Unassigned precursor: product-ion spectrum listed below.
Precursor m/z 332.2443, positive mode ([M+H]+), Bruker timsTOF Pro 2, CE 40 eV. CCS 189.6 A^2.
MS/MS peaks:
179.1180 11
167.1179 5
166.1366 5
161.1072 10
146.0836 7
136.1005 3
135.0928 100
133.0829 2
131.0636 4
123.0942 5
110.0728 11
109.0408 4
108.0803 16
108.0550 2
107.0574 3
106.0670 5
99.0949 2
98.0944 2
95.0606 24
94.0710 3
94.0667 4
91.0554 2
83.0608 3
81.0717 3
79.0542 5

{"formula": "C18H29N5O", "smiles": "Cc1c(NCC2CCCOC2c2cnn(C)c2)cnn1CC(C)C"}
